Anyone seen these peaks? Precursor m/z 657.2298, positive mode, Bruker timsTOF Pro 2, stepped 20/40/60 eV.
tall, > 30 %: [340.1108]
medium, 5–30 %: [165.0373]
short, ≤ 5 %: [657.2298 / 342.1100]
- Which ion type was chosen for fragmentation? [2M+Na]+
- Theoretical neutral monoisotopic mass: 317.1198
- Identify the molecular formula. C16H19N3O2S
- Total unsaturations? 9
- Best-matching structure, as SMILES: C1CCc2sc(C(=O)N3CCCC3c3noc(C)n3)cc2C1
- Name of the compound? 5-methyl-3-[1-(4,5,6,7-tetrahydro-1-benzothiophene-2-carbonyl)pyrrolidin-2-yl]-1,2,4-oxadiazole
